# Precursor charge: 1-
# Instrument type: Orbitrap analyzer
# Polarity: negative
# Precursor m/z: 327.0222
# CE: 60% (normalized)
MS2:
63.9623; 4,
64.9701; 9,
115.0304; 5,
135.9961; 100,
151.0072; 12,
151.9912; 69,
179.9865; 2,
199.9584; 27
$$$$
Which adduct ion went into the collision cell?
[M-H]-
What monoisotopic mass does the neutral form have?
328.0285
What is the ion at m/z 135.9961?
C7H3ClN-
What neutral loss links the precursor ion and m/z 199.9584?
C6H9NO2
Composition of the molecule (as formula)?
C13H13ClN2O4S
What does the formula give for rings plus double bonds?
8
What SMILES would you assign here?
CC1CN(S(=O)(=O)c2ccc(C#N)c(Cl)c2)CC1C(=O)O
Which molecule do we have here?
rac-(3R,4R)-1-(3-chloro-4-cyanobenzenesulfonyl)-4-methylpyrrolidine-3-carboxylic acid
